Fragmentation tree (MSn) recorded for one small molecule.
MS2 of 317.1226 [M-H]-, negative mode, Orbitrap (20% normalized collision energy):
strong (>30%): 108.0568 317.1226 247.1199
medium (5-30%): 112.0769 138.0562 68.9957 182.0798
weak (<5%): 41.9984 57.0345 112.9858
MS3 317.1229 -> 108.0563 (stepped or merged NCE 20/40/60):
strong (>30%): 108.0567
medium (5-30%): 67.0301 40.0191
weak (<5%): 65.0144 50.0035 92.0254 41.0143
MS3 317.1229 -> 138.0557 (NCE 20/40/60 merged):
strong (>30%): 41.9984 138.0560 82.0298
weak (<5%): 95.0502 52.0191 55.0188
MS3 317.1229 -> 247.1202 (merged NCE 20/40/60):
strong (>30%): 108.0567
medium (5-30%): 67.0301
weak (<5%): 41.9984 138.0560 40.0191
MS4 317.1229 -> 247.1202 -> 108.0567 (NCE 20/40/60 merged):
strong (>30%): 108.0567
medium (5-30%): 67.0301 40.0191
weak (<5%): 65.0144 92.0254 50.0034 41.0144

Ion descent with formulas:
C13H16F3N4O2- -(C8H10F3NO2)-> C5H6N3-
C13H16F3N4O2- -(C6H8F3N3)-> C7H8NO2-
C13H16F3N4O2- -(CHF3)-> C12H15N4O2- -(C7H9NO2)-> C5H6N3-
formula: C13H17F3N4O2
smiles: Cc1nccc(NC(=O)N2CCCC(O)(C(F)(F)F)CC2)n1
name: 4-hydroxy-N-(2-methylpyrimidin-4-yl)-4-(trifluoromethyl)azepane-1-carboxamide
